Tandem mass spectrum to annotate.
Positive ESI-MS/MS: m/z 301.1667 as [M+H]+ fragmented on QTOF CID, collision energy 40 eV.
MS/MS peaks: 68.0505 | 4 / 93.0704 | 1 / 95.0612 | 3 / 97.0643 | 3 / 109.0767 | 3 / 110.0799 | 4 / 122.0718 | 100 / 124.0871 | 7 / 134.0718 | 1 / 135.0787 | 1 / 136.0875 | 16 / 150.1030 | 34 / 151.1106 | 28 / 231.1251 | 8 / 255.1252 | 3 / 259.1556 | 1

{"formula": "C16H20N4O2", "smiles": "CC(=O)Nc1ccccc1OCc1nnc(C2CCC2)n1C"}
